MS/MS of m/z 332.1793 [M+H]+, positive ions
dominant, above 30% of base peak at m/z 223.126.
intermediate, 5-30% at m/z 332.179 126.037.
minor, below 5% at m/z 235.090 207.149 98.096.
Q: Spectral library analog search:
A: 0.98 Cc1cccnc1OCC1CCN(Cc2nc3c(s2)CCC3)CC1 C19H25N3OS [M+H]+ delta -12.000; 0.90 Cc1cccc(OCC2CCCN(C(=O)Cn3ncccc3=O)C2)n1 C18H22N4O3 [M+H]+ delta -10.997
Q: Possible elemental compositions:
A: C18H25N3OS (+0.6 ppm), C16H27FNO3P (+2.3 ppm), C13H25F4N3S (+4.5 ppm); 20 CHNOPSFCl formulas within 5 ppm
Q: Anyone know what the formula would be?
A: C18H25N3OS
Q: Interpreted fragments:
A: 223.126 C12H19N2S+, 207.149 C12H19N2O+, 126.037 C6H8NS+
Q: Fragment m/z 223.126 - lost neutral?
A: C6H7NO
Q: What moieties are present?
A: tertiary amine, pyridine, piperidine, thiazole
Q: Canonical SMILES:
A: Cc1cc(OCC2CCCN(Cc3sc(C)nc3C)C2)ccn1
Q: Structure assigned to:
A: 4-({1-[(2,4-dimethyl-1,3-thiazol-5-yl)methyl]piperidin-3-yl}methoxy)-2-methylpyridine
Q: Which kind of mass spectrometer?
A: Orbitrap ID-X
Q: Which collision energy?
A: NCE 15%
